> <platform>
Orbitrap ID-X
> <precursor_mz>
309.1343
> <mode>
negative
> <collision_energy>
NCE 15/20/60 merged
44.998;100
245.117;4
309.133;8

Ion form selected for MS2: [M+HCOO]-
Candidate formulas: C15H20O4 (-0.2 ppm), C8H20N6O2S (-2.8 ppm), C10H21ClN4O2 (+3.0 ppm), C9H21N4O3P (+3.7 ppm); 8 CHNOPSFCl formulas within 5 ppm
Proposed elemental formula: C15H20O4
Note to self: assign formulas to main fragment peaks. 245.117 C15H17O3-; 44.998 CHO2-
What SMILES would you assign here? CC1=C2C3OC(=O)C(C)C3(O)CCC2(C)CCC1=O
Known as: 3a-hydroxy-3,5a,9-trimethyl-3,4,5,6,7,9b-hexahydrobenzo[g][1]benzofuran-2,8-dione
